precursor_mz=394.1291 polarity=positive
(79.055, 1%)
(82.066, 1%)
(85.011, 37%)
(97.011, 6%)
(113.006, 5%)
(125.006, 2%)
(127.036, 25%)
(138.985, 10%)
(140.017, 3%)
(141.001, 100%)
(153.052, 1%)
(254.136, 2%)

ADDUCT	[M+H]+
FORMULA	C20H21F2NO3S
FRAGMENTS	141.001 C6H5O2S+; 138.985 C6H3O2S+; 127.036 C7H5F2+; 113.006 C5H5OS+; 97.011 C5H5S+
SMILES	O=C(O)c1sccc1CN1C2CCC1CC(O)(Cc1ccc(F)cc1F)C2
INSTRUMENT	Bruker timsTOF Pro 2
COLLISION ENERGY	60 eV
CCS	185.2
